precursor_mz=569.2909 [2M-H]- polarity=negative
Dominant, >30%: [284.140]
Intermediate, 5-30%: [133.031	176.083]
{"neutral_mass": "285.1477", "formula": "C16H19N3O2", "rdbe": "9", "groups": "amide; phenol; benzene ring; pyrazole", "smiles": "O=C(Cc1cccc(O)c1)Nc1cc(C2CCCC2)[nH]n1", "name": "N-(5-cyclopentyl-1H-pyrazol-3-yl)-2-(3-hydroxyphenyl)acetamide", "instrument": "Bruker timsTOF Pro 2", "collision_energy": "20/40/60 eV combined"}
